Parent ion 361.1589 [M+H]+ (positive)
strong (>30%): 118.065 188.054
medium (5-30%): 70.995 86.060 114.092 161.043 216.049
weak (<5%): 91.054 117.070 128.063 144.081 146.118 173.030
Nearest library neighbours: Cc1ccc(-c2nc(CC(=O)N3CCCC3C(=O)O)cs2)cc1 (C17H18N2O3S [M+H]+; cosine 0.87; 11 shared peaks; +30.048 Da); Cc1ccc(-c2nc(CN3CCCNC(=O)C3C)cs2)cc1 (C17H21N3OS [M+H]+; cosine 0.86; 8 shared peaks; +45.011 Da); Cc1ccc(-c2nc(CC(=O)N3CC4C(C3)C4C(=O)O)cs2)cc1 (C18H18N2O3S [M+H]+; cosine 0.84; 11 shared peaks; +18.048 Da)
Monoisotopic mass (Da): 360.1508
Give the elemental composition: C19H24N2O3S
Annotated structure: COCCC1COCCN1C(=O)Cc1csc(-c2ccc(C)cc2)n1
Instrument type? Bruker timsTOF Pro 2
Which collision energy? 60 eV
Collision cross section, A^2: 188.3
